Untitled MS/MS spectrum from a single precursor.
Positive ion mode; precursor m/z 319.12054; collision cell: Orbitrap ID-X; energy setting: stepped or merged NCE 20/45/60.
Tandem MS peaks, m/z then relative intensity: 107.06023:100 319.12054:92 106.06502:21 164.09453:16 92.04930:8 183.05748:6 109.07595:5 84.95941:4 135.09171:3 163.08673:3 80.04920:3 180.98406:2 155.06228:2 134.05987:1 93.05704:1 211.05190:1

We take [M+H]+, so the intact neutral weighs 319.12054 - 1.0073 = 318.1133 Da.
28 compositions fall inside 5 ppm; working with C17H19ClN2O2 (-0.8 ppm; RDBE 9).
How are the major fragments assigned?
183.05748 C10H12ClO+, loss of C7H8N2O
164.09453 C9H12N2O+, loss of C8H8ClO
109.07595 C6H9N2+, loss of C11H11ClO2
107.06023 C6H7N2+, loss of C11H13ClO2
92.04930 C6H6N+, loss of C11H14ClNO2
Assigned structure Cc1cc(OC(C)C(=O)NCc2cccnc2)cc(C)c1Cl; molecular formula C17H19ClN2O2.
